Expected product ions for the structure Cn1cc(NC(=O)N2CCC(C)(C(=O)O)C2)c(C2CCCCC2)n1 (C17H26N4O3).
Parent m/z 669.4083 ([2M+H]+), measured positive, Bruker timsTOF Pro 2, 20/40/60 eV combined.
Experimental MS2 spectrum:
```
130.086(3) [C6H12NO2+]
206.129(32) [C11H16N3O+]
207.126(3) [C10H15N4O+]
335.208(100) [C17H27N4O3+]
```
